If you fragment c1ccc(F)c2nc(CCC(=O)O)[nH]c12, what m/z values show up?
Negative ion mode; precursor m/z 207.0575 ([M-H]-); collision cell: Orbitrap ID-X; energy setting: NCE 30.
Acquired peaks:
strong (>30%): 163.0671 189.0463
medium (5-30%): 148.0437 161.0515 207.0568
